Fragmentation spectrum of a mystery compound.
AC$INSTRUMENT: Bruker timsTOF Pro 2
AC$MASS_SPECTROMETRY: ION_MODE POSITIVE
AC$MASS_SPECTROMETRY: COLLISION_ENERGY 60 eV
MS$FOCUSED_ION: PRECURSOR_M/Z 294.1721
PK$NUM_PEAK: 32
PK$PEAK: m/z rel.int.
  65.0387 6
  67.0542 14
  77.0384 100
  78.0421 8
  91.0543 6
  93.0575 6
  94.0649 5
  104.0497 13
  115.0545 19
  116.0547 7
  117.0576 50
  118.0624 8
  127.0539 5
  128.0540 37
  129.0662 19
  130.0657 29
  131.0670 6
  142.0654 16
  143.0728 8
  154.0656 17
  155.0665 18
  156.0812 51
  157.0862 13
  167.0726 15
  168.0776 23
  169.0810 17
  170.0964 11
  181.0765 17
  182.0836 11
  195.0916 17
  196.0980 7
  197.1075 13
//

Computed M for [M+H]+: 294.1721 - 1.0073 = 293.1648
Searched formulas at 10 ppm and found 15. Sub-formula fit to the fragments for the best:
C14H20FN5O -1.2 ppm, 63%
C17H19N5 +2.7 ppm, 73%
C9H23N7O2S +4.9 ppm, 54%
C14H23N5S -8.8 ppm, 66%
Best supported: C17H19N5, mass error +2.7 ppm, RDBE 11.
Peak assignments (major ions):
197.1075 C13H13N2+, loss of C4H7N3
195.0916 C13H11N2+, loss of C4H9N3
182.0836 C12H10N2+, loss of C5H10N3
181.0765 C12H9N2+, loss of C5H11N3
167.0726 C12H9N+, loss of C5H11N4
154.0656 C11H8N+, loss of C6H12N4
104.0497 C7H6N+, loss of C10H14N4
77.0384 C6H5+, loss of C11H15N5; phenyl
Identified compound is 3,5-dimethyl-1-({1-phenyl-1H,4H,5H,6H-cyclopenta[c]pyrazol-3-yl}methyl)-1H-1,2,4-triazole; C17H19N5; Cc1nc(C)n(Cc2nn(-c3ccccc3)c3c2CCC3)n1
